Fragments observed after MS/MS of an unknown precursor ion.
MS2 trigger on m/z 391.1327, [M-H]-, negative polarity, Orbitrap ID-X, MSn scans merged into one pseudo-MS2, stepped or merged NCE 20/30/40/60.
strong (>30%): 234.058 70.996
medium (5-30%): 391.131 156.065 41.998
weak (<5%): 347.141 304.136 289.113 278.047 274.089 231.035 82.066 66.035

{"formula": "C19H24N2O5S", "smiles": "O(C)c1ccc(-c2nc(C)c(C(=O)NC(CC(C)C)C(=O)O)s2)cc1OC", "name": "EiM08-12818"}
